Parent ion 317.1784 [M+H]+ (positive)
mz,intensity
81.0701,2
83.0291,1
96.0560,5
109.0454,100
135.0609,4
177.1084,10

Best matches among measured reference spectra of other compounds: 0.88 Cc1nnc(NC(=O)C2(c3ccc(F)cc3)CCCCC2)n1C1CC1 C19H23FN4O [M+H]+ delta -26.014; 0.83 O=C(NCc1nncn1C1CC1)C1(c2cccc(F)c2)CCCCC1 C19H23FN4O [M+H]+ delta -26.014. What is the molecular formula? C17H21FN4O. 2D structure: C1CCCC(C(=O)NC(C)c2nc[nH]n2)(c2ccc(F)cc2)C1. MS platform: Bruker timsTOF Pro 2. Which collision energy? 40 eV.
